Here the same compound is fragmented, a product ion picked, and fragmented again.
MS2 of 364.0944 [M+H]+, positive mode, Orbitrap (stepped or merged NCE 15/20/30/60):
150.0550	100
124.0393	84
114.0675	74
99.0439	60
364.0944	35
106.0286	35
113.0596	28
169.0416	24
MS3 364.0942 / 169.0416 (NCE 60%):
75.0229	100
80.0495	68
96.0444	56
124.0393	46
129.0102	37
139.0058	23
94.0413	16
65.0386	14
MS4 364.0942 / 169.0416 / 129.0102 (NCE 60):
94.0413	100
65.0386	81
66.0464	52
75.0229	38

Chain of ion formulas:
C18H19ClNO5+, minus C9H9NO4 gives C9H10ClO+, minus C3H4 gives C6H6ClO+
FORMULA: C18H18ClNO5
SMILES: CC(C)(Oc1ccc(Cl)cc1)C(=O)OCCOC(=O)c1cccnc1
NAME: Etofibrate
